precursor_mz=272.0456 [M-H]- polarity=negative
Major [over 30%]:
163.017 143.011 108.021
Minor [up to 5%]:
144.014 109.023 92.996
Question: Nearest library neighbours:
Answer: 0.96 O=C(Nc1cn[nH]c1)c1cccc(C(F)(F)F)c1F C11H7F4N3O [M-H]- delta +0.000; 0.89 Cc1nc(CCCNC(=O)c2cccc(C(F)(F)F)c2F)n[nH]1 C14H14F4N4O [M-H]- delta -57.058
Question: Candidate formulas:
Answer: C7H13ClFN3O5 (+0.4 ppm), C11H7F4N3O (+1.3 ppm), C9H12FN5S2 (+3.9 ppm), C8H14ClF2N3OS (+5.3 ppm); 34 CHNOPSFCl formulas within 10 ppm
Question: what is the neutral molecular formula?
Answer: C11H7F4N3O
Question: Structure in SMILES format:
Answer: O=C(Nc1cc[nH]n1)c1cccc(C(F)(F)F)c1F
Question: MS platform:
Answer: Bruker timsTOF Pro 2
Question: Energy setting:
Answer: 40 eV
Question: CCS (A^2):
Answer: 150.5
